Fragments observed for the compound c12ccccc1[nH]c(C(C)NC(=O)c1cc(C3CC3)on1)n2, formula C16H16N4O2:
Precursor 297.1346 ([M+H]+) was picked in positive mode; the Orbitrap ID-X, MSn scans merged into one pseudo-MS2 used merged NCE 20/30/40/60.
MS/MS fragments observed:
65.0386=49 92.0494=38 119.0603=4 145.0759=100 297.1346=16
